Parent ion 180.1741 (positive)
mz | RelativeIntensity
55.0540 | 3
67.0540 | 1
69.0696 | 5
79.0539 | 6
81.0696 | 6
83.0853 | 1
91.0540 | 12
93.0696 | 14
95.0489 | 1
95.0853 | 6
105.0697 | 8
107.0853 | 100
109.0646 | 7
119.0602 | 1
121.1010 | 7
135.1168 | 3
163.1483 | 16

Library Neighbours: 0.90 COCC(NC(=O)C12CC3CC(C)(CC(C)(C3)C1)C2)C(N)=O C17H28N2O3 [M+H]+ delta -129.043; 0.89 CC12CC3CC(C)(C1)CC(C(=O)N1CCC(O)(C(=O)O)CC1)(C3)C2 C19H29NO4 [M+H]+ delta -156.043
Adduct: [M+H]+
Formula: C12H21N
Precursor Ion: C12H22N+
Fragments: 163.1483 C12H19+, 107.0853 C8H11+, 105.0697 C8H9+, 93.0696 C7H9+, 91.0540 C7H7+
Neutral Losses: H3N (ammonia) to 163.1483
Smiles: CC12CC3CC(C)(C1)CC(N)(C3)C2
Name: Memantine
Instrument: Orbitrap ID-X
Collision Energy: NCE 60
